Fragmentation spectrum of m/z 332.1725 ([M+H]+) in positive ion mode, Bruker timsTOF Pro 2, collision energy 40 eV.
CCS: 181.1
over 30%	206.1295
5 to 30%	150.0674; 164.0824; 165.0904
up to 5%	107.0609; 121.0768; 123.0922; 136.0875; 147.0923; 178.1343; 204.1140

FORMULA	C16H21N5O3
FRAGMENTS	206.1295 C11H16N3O+; 178.1343 C10H16N3+; 164.0824 C8H10N3O+; 150.0674 C7H8N3O+
SMILES	CCC(C(=O)Nc1cc(C)on1)N1CCc2nn(C)c(=O)cc2C1
